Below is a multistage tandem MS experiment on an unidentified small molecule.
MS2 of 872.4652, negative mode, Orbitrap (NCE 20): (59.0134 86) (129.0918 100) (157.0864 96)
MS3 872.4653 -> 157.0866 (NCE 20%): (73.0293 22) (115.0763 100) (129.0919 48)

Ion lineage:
C43H70NO17- -(C35H57NO14)-> C8H13O3-
ADDUCT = [M+HCOO]-
FORMULA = C42H69NO15
CLASS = Carbohydrates and carbohydrate conjugates
NAME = josamycin
SMILES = COC1C(OC(C)=O)CC(=O)OC(C)CC=CC=CC(O)C(C)CC(CC=O)C1OC1OC(C)C(OC2CC(C)(O)C(OC(=O)CC(C)C)C(C)O2)C(N(C)C)C1O
